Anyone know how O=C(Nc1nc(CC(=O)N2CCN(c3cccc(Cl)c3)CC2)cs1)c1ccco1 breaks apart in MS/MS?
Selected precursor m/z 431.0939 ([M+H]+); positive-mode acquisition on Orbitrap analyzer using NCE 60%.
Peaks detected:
# major (> 30 %)
95.0123; 154.0414; 197.0837; 207.0221
# moderate (5–30 %)
44.0493; 119.0725; 148.0389; 180.0111
